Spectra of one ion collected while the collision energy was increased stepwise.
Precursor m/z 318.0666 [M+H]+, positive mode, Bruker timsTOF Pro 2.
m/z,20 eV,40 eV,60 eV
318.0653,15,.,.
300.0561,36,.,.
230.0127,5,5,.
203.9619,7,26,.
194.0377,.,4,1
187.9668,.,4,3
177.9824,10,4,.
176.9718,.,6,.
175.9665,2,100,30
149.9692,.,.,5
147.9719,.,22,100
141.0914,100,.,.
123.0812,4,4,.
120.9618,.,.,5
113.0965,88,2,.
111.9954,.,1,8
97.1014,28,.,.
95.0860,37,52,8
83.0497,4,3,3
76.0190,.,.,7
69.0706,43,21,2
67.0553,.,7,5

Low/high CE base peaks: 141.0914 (C8H13O2+) / 147.9719 (C5H4Cl2N+).
FRAGMENTS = 300.0561 C14H16Cl2NO2+, 203.9619 C7H4Cl2NO2+, 175.9665 C6H4Cl2NO+, 147.9719 C5H4Cl2N+, 141.0914 C8H13O2+, 113.0965 C7H13O+, 97.1014 C7H13+, 95.0860 C7H11+
FORMULA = C14H17Cl2NO3
SMILES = CC1CC(C(=O)Nc2cc(Cl)cc(Cl)c2O)CC(C)O1
